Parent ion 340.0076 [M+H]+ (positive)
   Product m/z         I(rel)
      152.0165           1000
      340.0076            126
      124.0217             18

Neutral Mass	339.0000
Formula	C14H11Cl2N3OS
Fragments	152.0165 C7H6NOS+
Smiles	O=C(CSc1ccccn1)NN=Cc1ccc(Cl)c(Cl)c1
Name	N'-(3,4-dichlorobenzylidene)-2-(2-pyridinylsulfanyl)acetohydrazide
Instrument	Orbitrap ID-X
Collision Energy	NCE 15
